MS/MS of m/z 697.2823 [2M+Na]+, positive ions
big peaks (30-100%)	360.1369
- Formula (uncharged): C16H23N3O3S
- Calculate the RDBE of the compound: 7
- MS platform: Bruker timsTOF Pro 2
- Collision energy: stepped 20/40/60 eV
- Collision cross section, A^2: 235.7
